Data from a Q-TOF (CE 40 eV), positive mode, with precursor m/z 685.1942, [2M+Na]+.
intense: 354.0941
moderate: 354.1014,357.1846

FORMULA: C15H16F3NO4
